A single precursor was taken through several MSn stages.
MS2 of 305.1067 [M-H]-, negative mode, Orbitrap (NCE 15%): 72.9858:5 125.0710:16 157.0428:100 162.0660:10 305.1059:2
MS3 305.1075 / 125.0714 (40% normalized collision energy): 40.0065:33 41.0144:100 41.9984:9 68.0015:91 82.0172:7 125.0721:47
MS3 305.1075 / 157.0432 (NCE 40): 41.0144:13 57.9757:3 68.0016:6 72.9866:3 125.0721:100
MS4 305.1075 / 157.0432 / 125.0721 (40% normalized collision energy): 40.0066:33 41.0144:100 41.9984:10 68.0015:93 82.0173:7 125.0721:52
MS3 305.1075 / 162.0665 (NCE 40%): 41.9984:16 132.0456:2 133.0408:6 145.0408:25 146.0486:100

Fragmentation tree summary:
C14H17N4O2S-, minus C8H8N2O gives C6H9N2OS-, minus S gives C6H9N2O-
C14H17N4O2S-, minus C6H9NOS gives C8H8N3O-
FORMULA	C14H18N4O2S
SMILES	Cc1cc(C)n(NC(=S)NC(=O)CC(C)C)c(=O)c1C#N
